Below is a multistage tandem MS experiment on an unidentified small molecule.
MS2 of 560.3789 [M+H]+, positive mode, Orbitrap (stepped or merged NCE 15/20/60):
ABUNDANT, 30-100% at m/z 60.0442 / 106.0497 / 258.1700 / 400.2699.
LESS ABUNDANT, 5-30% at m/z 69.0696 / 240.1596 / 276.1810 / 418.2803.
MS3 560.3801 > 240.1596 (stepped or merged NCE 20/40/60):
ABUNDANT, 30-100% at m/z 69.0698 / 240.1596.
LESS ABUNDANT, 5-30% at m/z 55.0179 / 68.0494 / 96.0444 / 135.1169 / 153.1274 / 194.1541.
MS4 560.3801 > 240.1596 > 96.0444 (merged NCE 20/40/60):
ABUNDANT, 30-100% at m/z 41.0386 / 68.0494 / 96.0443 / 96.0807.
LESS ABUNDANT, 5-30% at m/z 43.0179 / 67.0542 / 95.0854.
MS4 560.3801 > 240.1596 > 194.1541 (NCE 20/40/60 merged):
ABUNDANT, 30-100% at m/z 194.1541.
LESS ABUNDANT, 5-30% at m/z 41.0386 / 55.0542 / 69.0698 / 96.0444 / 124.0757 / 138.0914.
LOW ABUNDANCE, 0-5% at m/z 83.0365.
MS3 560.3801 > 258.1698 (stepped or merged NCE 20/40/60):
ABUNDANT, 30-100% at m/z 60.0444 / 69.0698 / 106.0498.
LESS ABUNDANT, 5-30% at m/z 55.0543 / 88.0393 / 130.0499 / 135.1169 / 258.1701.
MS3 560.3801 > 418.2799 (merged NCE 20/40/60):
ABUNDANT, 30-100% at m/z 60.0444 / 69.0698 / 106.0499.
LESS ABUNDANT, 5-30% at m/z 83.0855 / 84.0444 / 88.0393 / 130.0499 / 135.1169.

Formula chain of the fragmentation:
C29H54NO9+ -(C16H32O6)-> C13H22NO3+ -(C8H16O2)-> C5H6NO+
C29H54NO9+ -(C16H32O6)-> C13H22NO3+ -(CH2O2)-> C12H20NO+
C29H54NO9+ -(C16H30O5)-> C13H24NO4+
C29H54NO9+ -(C8H14O2)-> C21H40NO7+
Deduce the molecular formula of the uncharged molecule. C29H53NO9
In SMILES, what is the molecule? C(C)(C)CCCCC(CC(=O)NC(CO)C(=O)O)OC(=O)CC(CCC(C)C)OC(=O)CC(O)CCC(C)C
